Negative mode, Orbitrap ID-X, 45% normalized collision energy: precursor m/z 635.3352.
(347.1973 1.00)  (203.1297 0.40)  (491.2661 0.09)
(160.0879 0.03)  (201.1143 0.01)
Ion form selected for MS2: [M-H]-
Which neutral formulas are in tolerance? C25H53FN4O11S (+1.4 ppm), C38H40N10 (-2.0 ppm), C32H53ClN6OS2 (+2.2 ppm), C30H57N2O6PS2 (+4.6 ppm), C37H45ClN8 (-4.9 ppm); 234 CHNOPSFCl formulas within 5 ppm
Which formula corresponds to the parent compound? C38H40N10
Parent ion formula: C38H39N10-
Peak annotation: 491.2661 C29H31N8-; 347.1973 C20H23N6-
Q: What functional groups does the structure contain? tertiary amine; benzene ring; imidazole
Translate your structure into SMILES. C(c1nc2ccc(C)cc2[nH]1)N(CCN(Cc1nc2ccc(C)cc2[nH]1)Cc1nc2ccc(C)cc2[nH]1)Cc1nc2ccc(C)cc2[nH]1
